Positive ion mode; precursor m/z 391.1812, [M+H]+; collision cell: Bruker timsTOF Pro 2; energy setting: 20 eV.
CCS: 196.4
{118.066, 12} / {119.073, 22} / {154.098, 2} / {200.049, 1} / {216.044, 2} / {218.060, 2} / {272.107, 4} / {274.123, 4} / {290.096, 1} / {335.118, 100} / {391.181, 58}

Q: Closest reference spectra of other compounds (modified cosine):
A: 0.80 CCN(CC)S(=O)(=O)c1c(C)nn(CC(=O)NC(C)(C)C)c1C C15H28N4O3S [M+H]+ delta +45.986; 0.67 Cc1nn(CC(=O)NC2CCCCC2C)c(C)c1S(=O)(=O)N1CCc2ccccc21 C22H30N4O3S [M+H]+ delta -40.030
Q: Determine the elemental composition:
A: C19H26N4O3S
Q: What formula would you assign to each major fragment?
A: 335.118 C15H19N4O3S+, 119.073 C8H9N+, 118.066 C8H8N+
Q: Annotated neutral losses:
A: C4H8 (butene) to 335.118
Q: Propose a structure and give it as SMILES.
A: Cc1nn(CC(=O)NC(C)(C)C)c(C)c1S(=O)(=O)N1CCc2ccccc21
Q: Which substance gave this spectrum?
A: N-tert-butyl-2-[4-(2,3-dihydro-1H-indole-1-sulfonyl)-3,5-dimethyl-1H-pyrazol-1-yl]acetamide
